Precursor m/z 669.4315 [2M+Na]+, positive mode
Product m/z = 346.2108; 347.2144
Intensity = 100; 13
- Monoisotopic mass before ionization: 323.2209
- What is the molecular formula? C17H29N3O3
- Annotate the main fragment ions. 346.2108 C17H29N3NaO3+
- Instrument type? Bruker timsTOF Pro 2
- CE: 40 eV
- CCS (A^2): 271.4
